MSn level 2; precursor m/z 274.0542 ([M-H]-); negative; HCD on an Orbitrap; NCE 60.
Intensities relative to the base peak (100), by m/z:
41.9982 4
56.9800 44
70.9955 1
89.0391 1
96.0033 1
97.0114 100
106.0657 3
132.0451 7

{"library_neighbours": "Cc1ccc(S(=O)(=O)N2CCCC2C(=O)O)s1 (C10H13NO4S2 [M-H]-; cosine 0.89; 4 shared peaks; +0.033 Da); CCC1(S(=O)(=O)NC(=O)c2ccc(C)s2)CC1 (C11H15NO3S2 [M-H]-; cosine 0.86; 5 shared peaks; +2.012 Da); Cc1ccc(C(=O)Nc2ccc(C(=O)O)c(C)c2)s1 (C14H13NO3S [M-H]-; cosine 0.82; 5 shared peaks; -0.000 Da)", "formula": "C14H13NO3S", "groups": "carboxylic acid, amide, benzene ring, thiophene", "smiles": "Cc1cc(NC(=O)c2cscc2C)ccc1C(=O)O"}
